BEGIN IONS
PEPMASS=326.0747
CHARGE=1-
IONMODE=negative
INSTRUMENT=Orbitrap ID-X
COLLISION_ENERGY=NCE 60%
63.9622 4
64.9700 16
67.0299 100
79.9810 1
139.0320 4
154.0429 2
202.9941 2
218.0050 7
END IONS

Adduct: [M-H]-
Formula: C14H18ClN3O2S
Smiles: Cc1cc(S(=O)(=O)NCCCn2ccnc2)c(C)cc1Cl
